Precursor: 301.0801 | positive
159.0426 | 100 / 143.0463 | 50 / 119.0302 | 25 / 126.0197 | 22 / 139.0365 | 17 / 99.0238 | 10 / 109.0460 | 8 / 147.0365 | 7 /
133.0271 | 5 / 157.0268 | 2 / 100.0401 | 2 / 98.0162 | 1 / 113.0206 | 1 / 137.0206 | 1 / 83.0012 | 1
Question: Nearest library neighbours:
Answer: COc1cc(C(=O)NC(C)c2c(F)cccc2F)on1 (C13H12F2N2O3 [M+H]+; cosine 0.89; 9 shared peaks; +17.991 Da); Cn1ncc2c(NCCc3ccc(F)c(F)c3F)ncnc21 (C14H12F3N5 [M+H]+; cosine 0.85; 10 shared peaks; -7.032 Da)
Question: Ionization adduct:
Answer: [M+H]+
Question: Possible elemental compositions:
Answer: C9H21N2O3PS2 (-1.0 ppm), C13H11F3N2O3 (+2.2 ppm), C11H13F5N2S (+2.9 ppm), C7H12F3N6O2P (+5.6 ppm), C12H13FN2O6 (-9.8 ppm); 55 CHNOPSFCl formulas within 10 ppm
Question: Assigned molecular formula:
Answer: C13H11F3N2O3
Question: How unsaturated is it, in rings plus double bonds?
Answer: 8
Question: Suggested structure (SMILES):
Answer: COc1cc(C(=O)NC(C)c2cc(F)c(F)c(F)c2)on1
Question: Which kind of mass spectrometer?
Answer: Bruker timsTOF Pro 2
Question: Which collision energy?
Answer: 20/40/60 eV combined
Question: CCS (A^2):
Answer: 166.0
